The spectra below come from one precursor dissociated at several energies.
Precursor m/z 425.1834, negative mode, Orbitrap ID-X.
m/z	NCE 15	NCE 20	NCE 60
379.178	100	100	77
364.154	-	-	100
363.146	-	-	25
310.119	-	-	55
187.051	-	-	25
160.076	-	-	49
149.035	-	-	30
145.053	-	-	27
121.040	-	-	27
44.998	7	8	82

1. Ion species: [M+HCOO]-
2. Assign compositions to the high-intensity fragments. 379.178 C21H23N4O3-; 363.146 C20H19N4O3-; 310.119 C17H16N3O3-; 187.051 C10H7N2O2-; 160.076 C10H10NO-
3. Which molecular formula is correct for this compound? C21H24N4O3
4. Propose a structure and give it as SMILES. C1(=O)Nc2cc(C(=O)NCc3cccc(N4CCOCC4)n3)ccc2C1(C)C
